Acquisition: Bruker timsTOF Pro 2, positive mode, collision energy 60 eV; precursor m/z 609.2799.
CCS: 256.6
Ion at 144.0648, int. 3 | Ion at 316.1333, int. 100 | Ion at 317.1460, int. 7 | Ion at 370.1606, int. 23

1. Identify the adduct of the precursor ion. [2M+Na]+
2. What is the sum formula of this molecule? C16H23NO2S
